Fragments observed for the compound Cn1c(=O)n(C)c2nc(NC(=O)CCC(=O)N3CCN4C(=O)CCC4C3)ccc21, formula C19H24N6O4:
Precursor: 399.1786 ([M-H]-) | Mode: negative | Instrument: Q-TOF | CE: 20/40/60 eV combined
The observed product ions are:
mz,intensity
399.1777,100
259.0828,85
162.0548,48
177.0791,12
189.0378,7
244.0532,7
172.0511,6
147.0310,4
109.0788,3
201.0735,3
177.0745,2
89.0267,2
124.0412,2
147.0438,2
Ion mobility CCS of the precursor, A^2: 210.3
